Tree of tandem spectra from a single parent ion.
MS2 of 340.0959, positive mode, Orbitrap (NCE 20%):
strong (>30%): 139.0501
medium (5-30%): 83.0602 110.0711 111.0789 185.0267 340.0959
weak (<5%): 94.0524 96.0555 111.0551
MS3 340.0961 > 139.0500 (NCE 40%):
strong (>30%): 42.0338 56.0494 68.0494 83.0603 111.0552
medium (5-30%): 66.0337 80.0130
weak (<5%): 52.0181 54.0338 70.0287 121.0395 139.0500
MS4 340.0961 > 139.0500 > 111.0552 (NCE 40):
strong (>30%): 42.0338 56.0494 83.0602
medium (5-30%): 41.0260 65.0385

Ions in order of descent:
C14H18N3O5S+ -(C8H11NO3S)-> C6H7N2O2+ -(CO)-> C5H7N2O+
{"adduct": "[M+H]+", "formula": "C14H17N3O5S", "smiles": "CCOc1ccc(S(=O)(=O)NC(C(=O)O)c2cnn(C)c2)cc1"}
